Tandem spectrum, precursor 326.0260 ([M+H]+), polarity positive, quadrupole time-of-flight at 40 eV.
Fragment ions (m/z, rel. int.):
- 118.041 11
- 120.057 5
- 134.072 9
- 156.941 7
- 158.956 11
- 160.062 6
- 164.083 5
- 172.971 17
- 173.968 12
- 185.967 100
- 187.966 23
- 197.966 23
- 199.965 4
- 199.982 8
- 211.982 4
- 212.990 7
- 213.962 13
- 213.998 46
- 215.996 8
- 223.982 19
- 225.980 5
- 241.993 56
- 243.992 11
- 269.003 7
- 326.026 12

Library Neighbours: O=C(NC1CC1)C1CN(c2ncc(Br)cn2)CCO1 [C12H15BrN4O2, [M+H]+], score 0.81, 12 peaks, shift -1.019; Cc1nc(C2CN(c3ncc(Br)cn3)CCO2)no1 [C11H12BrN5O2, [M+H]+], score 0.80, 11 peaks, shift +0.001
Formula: C11H12BrN5O2
Fragments: 241.993 C8H9BrN3O+; 223.982 C8H7BrN3+; 213.998 C7H9BrN3+; 213.962 C6H5BrN3O+; 197.966 C6H5BrN3+; 185.967 C5H5BrN3+; 173.968 C4H5BrN3+; 158.956 C4H4BrN2+
Rdbe: 8
Smiles: Cc1nc(C2CN(c3ncncc3Br)CCO2)no1
